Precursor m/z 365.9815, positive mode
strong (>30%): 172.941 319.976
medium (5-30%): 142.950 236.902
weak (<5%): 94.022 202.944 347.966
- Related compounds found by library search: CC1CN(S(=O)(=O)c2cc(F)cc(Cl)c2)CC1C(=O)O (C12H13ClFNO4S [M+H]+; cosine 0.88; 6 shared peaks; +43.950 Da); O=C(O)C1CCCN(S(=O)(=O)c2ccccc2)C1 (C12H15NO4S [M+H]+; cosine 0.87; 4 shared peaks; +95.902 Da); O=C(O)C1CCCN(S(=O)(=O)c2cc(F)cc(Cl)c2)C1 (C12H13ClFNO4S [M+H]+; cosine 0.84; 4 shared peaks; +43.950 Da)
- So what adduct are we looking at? [M+H]+
- What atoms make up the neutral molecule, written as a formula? C12H13BrFNO4S
- Groups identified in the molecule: carboxylic acid; sulfonamide; benzene ring; piperidine; aryl fluoride; aryl bromide
- Propose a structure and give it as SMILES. O=C(O)C1CCCN(S(=O)(=O)c2cccc(Br)c2F)C1
- MS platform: Bruker timsTOF Pro 2
- Energy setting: stepped 20/40/60 eV
- Collision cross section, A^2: 162.7
